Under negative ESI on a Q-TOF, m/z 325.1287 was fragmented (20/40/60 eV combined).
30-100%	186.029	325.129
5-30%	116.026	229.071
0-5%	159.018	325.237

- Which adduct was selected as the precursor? [M-H]-
- Candidate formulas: C15H17F3N4O (+1.6 ppm), C12H18F4N4O2 (-1.9 ppm), C17H23FO3S (+2.4 ppm); 48 CHNOPSFCl formulas within 10 ppm
- Formula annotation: C15H17F3N4O
- Annotate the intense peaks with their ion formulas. 229.071 C9H8F3N4-, 186.029 C7H3F3N3-, 159.018 C6H2F3N2-, 116.026 C6H2N3-
- What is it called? N-(2-{[3-cyano-6-(trifluoromethyl)pyridin-2-yl]amino}ethyl)cyclopentanecarboxamide
- What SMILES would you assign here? N#Cc1ccc(C(F)(F)F)nc1NCCNC(=O)C1CCCC1
